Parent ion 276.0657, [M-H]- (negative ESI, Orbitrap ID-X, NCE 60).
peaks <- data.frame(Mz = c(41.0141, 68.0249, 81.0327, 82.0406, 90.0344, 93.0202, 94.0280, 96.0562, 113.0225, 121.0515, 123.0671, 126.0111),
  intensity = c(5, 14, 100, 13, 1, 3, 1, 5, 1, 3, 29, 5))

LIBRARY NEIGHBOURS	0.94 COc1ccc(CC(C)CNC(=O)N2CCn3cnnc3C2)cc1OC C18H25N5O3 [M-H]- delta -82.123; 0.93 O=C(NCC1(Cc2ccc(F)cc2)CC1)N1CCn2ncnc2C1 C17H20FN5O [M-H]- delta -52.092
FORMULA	C12H12ClN5O
GROUPS	urea; benzene ring; aryl chloride
SMILES	O=C(Nc1ccccc1Cl)N1CCn2cnnc2C1
